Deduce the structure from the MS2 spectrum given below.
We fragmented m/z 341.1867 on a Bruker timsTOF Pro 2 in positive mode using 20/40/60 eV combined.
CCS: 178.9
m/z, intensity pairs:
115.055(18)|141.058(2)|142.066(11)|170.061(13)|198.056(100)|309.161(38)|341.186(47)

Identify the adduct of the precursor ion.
[M+H]+
Write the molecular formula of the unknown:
C20H24N2O3
Structure, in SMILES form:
COCC1CCCCN(C(=O)c2ncccc2Oc2ccccc2)C1
State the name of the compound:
3-(methoxymethyl)-1-(3-phenoxypyridine-2-carbonyl)azepane
